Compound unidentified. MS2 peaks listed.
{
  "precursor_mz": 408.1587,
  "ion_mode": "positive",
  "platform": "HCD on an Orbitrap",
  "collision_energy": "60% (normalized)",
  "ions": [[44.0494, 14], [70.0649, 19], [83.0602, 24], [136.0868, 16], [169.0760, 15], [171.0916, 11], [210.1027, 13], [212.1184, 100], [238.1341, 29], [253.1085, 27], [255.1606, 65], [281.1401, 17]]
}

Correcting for [M+H]+, the parent compound comes out at 408.1587 - 1.0073 = 407.1514 Da.
Elemental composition C22H22ClN5O (+0.3 ppm, RDBE 14), picked from 71 formulas within 5 ppm.
Subformula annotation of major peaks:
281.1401 C16H17N4O+, loss of C6H6ClN
255.1606 C15H19N4+, loss of C7H4ClNO
253.1085 C14H13N4O+, loss of C8H10ClN
238.1341 C15H16N3+, loss of C7H7ClN2O
212.1184 C13H14N3+, loss of C9H9ClN2O
169.0760 C11H9N2+, loss of C11H14ClN3O
136.0868 C7H10N3+, loss of C15H13ClN2O
83.0602 C4H7N2+, loss of C18H16ClN3O
70.0649 C4H8N+, loss of C18H15ClN4O
The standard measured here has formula C22H22ClN5O and structure Cc1ccccc1-c1ccc(N2CCN(C(=O)Nc3ccccc3Cl)CC2)nn1.
